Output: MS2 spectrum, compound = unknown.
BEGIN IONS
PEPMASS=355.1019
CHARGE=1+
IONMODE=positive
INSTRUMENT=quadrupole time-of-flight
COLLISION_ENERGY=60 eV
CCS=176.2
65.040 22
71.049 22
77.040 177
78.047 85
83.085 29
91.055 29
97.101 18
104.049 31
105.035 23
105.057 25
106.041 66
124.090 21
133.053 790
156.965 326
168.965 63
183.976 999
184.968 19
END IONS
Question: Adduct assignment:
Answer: [M+H]+
Question: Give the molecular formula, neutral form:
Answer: C16H23BrN2O2
Question: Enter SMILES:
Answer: CC(CC1CCOCC1)NC(C(N)=O)c1cccc(Br)c1
Question: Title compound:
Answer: 2-(3-bromophenyl)-2-{[1-(oxan-4-yl)propan-2-yl]amino}acetamide
